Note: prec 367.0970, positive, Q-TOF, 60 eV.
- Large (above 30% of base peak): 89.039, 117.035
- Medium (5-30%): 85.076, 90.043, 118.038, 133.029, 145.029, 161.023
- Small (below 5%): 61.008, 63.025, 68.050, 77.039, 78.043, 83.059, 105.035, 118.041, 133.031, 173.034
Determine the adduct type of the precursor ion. [M+H]+
Provide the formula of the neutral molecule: C16H18N2O6S
Which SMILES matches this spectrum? CCOC(=O)N1CCN(S(=O)(=O)c2ccc3oc(=O)ccc3c2)CC1
Putative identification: ethyl 4-[(2-oxo-2H-chromen-6-yl)sulfonyl]piperazine-1-carboxylate
